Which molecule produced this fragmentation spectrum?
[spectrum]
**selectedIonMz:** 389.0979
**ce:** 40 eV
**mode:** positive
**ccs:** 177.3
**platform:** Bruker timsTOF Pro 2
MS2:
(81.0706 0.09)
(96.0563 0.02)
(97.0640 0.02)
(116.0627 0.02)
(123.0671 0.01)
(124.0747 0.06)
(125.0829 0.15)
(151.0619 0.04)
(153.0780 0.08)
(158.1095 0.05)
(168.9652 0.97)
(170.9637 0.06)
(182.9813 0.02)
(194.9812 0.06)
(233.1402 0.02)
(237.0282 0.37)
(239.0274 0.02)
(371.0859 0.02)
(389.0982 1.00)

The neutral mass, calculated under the [M+H]+ assumption, is 389.0979 - 1.0073 = 388.0906 Da.
Allowing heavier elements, C18H21BrN4O fits at +1.9 ppm (RDBE 10).
The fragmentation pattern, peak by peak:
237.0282 C12H14Br+, loss of C6H8N4O
168.9652 C7H6Br+, loss of C11H16N4O
153.0780 C6H9N4O+, loss of C12H13Br
125.0829 C5H9N4+, loss of C13H13BrO
81.0706 C6H9+, loss of C12H13BrN4O
Matched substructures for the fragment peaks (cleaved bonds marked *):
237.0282 *C1(c2cccc(Br)c2)CCCCC1
153.0780 *C(=O)N1CCn2ncnc2C1
125.0829 *N1CCn2ncnc2C1
81.0706 *C1(*)CCCCC1
The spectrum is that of 7-[1-(3-bromophenyl)cyclohexanecarbonyl]-5H,6H,7H,8H-[1,2,4]triazolo[1,5-a]pyrazine, C18H21BrN4O, SMILES O=C(N1CCn2ncnc2C1)C1(c2cccc(Br)c2)CCCCC1.
